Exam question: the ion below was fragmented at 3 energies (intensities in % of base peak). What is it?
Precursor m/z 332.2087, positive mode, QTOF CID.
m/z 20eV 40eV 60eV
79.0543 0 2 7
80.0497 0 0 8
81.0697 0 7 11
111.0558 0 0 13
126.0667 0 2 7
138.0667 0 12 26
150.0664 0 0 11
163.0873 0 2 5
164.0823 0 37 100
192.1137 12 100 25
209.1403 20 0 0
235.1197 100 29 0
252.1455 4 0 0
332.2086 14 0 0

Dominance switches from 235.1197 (C11H15N4O2+) to 164.0823 (C8H10N3O+) across the collision energy range.
adduct	[M+H]+
formula	C17H25N5O2
smiles	Cn1ccnc(N2CCCC(NC(=O)NC3C=CCCC3)C2)c1=O
name	1-(cyclohex-2-en-1-yl)-3-[1-(4-methyl-3-oxo-3,4-dihydropyrazin-2-yl)piperidin-3-yl]urea
